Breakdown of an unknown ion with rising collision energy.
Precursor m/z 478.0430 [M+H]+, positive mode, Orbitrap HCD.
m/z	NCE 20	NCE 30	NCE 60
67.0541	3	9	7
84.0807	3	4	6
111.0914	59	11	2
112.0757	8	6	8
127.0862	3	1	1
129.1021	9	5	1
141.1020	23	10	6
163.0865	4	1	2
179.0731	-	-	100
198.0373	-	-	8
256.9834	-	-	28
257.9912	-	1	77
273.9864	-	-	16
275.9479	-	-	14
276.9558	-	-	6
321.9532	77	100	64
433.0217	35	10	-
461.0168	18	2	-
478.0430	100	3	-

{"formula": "C20H20BrN3O4S", "smiles": "NC(=O)C1CCN(C(=O)CN2c3ccc(Br)cc3-c3ccccc3S2(=O)=O)CC1", "name": "1-[(9-BROMO-5,5-DIOXIDO-6H-DIBENZO[C,E][1,2]THIAZIN-6-YL)ACETYL]-4-PIPERIDINECARBOXAMIDE"}
